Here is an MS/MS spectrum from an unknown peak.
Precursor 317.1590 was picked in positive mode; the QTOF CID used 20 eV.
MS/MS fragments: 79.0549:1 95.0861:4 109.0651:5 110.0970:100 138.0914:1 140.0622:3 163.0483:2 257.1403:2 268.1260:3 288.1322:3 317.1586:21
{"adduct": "[M+H]+", "formula": "C14H19F3N4O", "name": "N-{[1-methyl-4-(trifluoromethyl)-1H-pyrazol-5-yl]methyl}-2-azaspiro[3.4]octane-1-carboxamide", "smiles": "Cn1ncc(C(F)(F)F)c1CNC(=O)C1NCC12CCCC2"}
